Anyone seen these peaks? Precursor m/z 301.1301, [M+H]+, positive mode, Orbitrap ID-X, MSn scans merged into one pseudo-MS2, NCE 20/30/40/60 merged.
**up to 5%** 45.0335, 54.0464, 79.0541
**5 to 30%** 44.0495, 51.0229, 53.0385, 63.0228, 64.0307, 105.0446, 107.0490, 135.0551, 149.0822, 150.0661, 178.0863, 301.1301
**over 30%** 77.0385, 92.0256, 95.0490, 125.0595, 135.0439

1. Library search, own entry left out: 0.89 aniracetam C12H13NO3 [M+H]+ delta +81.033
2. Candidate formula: C15H16N4O3
3. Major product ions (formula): 149.0822 C7H9N4+; 135.0439 C8H7O2+; 107.0490 C7H7O+; 95.0490 C6H7O+; 92.0256 C6H4O+; 77.0385 C6H5+; 64.0307 C5H4+; 63.0228 C5H3+
4. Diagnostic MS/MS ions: 135.0439 = methylenedioxybenzyl or methoxybenzoyl, 77.0385 = phenyl
5. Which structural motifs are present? amide; methoxy; benzene ring
6. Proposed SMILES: COc1cccc(C(=O)NCCNC(=O)c2cnccn2)c1
